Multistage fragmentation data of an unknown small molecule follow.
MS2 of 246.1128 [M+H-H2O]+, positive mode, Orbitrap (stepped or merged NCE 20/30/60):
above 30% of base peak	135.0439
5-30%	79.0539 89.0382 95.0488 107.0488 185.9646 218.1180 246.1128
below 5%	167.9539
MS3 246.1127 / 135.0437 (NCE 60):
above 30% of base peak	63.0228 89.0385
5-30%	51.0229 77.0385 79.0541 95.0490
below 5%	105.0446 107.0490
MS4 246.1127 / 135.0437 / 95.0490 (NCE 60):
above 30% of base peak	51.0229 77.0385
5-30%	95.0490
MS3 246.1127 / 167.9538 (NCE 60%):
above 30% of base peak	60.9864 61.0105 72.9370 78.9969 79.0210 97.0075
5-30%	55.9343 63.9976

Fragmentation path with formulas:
C14H16NO3+, minus C6H9NO gives C8H7O2+, minus C2O gives C6H7O+
FORMULA: C14H17NO4
SMILES: C1CC(CNC(=O)c2ccc(CO)cc2)(C(=O)O)C1
